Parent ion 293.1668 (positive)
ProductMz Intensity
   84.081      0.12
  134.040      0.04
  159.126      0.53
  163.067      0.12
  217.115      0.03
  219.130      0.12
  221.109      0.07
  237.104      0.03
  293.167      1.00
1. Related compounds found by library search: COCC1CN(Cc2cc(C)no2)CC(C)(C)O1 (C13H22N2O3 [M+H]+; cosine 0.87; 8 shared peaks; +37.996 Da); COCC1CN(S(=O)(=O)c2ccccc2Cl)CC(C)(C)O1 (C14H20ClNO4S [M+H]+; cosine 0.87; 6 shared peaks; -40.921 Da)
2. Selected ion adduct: [M+H]+
3. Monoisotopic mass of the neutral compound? 292.1587
4. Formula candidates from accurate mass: C18H25ClO (+0.4 ppm), C16H21FN2O2 (+2.8 ppm), C15H26ClFO2 (-3.5 ppm), C16H24N2OS (-4.8 ppm), C11H24N4O3S (+8.9 ppm); 15 CHNOPSFCl formulas within 10 ppm
5. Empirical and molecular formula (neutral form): C16H21FN2O2
6. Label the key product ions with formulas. 219.130 C13H16FN2+, 163.067 C9H8FN2+, 159.126 C8H17NO2+
7. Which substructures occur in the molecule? methoxy, tertiary amine, nitrile, benzene ring, morpholine, aryl fluoride
8. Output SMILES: COCC1CN(Cc2ccc(C#N)c(F)c2)CC(C)(C)O1
9. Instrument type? Bruker timsTOF Pro 2
10. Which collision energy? 20 eV
11. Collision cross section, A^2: 175.0
